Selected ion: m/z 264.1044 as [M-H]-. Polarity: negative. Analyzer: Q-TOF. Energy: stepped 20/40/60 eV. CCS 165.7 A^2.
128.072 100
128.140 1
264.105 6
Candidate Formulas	C14H16FNO3 (+1.0 ppm), C11H21Cl2N3 (+1.6 ppm), C8H17FN5O2P (+4.9 ppm), C7H13F2N7O2 (+6.8 ppm); 16 CHNOPSFCl formulas within 10 ppm
Formula	C14H16FNO3
Fragments	128.072 C6H10NO2-
Smiles	O=C(Cc1ccc(F)cc1)NC1(C(=O)O)CCCC1
